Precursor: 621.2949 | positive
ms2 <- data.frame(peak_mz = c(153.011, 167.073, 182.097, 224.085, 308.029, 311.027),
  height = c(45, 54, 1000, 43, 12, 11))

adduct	[2M+H]+
neutral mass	310.1430
formula	C17H18N4O2
precursor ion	C34H37N8O4+
fragments	182.097 C13H12N+; 167.073 C12H9N+
smiles	C1(c2c[nH]c3ccccc23)=CCN(C(=O)C2CNC(=O)N2)CC1
instrument	Bruker timsTOF Pro 2
collision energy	60 eV
ccs	235.8
